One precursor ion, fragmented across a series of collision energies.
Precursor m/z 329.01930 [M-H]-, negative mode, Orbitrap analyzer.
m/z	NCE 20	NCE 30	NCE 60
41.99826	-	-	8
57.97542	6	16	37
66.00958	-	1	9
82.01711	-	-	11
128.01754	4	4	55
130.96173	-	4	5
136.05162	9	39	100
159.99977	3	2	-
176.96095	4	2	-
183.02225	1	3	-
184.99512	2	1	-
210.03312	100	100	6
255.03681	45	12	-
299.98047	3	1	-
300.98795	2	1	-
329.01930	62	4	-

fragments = 128.01754 C5H6NOS-, 57.97542 CNS-
formula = C11H14N4O2S3
name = 2-[(4,5-dimethyl-1,3-oxazol-2-yl)sulfanyl]-N-[5-(ethylsulfanyl)-1,3,4-thiadiazol-2-yl]acetamide
smiles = CCSc1nnc(NC(=O)CSc2nc(C)c(C)o2)s1
